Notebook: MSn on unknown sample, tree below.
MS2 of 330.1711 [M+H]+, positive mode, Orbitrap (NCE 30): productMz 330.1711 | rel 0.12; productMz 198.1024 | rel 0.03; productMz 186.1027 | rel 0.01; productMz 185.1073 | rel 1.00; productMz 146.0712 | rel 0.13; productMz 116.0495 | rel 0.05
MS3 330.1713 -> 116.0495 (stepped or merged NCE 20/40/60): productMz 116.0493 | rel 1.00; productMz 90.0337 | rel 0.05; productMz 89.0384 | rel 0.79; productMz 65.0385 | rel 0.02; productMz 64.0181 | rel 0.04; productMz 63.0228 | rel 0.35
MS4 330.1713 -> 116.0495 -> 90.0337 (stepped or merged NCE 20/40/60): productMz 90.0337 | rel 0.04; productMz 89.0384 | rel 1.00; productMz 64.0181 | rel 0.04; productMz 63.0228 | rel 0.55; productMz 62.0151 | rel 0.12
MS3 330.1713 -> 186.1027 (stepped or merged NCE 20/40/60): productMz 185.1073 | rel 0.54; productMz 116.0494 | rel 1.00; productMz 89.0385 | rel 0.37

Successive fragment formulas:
C20H20N5+ -(C12H14N4)-> C8H6N+ -(C2H2)-> C6H4N+
C20H20N5+ -(C9H8N2)-> C11H12N3+
- Elemental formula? C20H19N5
- Resolved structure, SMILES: N#Cc1ccc(CN2CCCC2c2nc(-c3ccccc3)n[nH]2)cc1
